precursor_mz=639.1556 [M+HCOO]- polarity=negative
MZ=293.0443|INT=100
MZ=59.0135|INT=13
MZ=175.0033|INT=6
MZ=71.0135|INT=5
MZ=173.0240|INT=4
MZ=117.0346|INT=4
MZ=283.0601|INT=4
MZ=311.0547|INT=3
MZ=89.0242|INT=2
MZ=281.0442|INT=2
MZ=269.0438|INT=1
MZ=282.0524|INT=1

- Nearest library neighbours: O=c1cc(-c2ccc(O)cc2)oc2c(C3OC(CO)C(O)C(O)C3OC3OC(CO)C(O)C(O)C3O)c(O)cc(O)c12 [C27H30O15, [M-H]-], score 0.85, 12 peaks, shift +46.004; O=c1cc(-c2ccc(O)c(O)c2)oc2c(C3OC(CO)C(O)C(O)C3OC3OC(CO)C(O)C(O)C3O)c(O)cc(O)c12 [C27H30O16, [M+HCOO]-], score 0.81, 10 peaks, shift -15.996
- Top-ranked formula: C27H30O15
- Formula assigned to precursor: C28H31O17-
- Number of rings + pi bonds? 13
- Deduced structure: O=c1cc(-c2ccc(O)cc2)oc2c(C3OC(CO)C(O)C(O)C3O)c(O)c(C3OC(CO)C(O)C(O)C3O)c(O)c12
- Compound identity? Vicenin 2
- It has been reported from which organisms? Passiflora incarnata, Citrus reticulata, Citrus deliciosa, Vicia faba, among others
- MS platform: Orbitrap ID-X
- Which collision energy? NCE 60
